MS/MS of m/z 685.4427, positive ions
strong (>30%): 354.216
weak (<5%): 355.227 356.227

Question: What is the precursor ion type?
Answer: [2M+Na]+
Question: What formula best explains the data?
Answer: C19H29N3O2
Question: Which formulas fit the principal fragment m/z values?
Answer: 354.216 C19H29N3NaO2+
Question: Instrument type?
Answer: Bruker timsTOF Pro 2
Question: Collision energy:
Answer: 20/40/60 eV combined
Question: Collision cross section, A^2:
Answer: 269.1
